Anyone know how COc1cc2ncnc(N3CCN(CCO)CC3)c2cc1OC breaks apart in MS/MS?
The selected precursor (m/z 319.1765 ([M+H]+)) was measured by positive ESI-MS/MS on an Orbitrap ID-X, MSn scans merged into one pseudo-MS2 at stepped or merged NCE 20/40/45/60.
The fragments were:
319.1764:100 232.1080:84 217.0846:14 216.0768:48 191.0814:91 176.0580:18 175.0502:22 147.0552:36
